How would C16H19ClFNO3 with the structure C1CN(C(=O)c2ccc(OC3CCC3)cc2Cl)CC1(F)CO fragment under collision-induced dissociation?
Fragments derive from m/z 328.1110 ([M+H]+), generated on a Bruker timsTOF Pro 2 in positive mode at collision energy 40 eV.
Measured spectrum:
82.0665 2
100.0764 7
120.0823 4
146.0618 2
154.9902 100
209.0366 6
254.0586 4
274.0646 13
